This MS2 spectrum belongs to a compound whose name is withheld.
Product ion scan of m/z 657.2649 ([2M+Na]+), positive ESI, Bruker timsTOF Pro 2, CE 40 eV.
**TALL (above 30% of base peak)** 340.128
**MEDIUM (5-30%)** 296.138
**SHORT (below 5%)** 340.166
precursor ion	C32H38N6NaO8+
fragments	340.128 C16H19N3NaO4+, 296.138 C15H19N3NaO2+
formula	C16H19N3O4
rdbe	9
groups	amide; benzene ring; morpholine
smiles	CC1CN(C(=O)Cn2nc(-c3ccccc3)oc2=O)C(C)CO1
